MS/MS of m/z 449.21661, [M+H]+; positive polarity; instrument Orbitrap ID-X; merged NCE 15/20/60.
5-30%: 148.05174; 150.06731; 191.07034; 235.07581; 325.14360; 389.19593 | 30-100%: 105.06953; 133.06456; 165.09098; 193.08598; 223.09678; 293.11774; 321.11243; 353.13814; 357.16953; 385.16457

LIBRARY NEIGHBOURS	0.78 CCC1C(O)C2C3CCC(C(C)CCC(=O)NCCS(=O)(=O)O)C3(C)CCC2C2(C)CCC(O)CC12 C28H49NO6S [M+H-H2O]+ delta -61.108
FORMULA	C24H32O8
NP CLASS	Shikimates and Phenylpropanoids > Lignans > Neolignans
GROUPS	ketone; methoxy
SMILES	C=CCC12C=C(OC)C(=O)C(OC)(OC)C1C1C(C=CC)=CC2(OC)C(=O)C1(OC)OC
NAME	Isoasatone A
MAIN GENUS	Asarum
